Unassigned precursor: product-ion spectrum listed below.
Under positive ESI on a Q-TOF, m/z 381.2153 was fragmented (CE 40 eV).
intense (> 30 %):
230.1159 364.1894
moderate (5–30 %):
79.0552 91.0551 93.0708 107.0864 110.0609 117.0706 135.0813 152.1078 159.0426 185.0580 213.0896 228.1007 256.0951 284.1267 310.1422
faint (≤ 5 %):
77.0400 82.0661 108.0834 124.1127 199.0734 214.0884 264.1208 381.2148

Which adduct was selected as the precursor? [M+H]+. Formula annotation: C21H27F3N2O. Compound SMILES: NC1CCC2(CC1)CC2C(=O)N1CCC(c2ccc(C(F)(F)F)cc2)CC1.
